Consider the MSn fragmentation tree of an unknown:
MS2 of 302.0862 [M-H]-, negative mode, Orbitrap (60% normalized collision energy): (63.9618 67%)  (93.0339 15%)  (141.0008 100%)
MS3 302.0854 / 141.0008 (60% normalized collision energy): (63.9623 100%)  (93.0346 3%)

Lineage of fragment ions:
C16H16NO3S-, minus C10H11NO gives C6H5O2S-
formula: C16H17NO3S
smiles: Cc1ccccc1NC(=O)CCS(=O)(=O)c1ccccc1
